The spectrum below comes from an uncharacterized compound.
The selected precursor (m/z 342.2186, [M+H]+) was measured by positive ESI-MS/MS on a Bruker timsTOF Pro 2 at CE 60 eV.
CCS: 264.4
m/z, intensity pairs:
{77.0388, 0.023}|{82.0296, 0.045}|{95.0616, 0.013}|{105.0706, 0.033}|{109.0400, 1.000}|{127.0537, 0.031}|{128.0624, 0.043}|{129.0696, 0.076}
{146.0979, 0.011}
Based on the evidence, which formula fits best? C20H27N3O2. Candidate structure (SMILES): c1(C)c(C(=O)N2CC(O)CC2c2ccccc2)cnn1C(CC)CC.
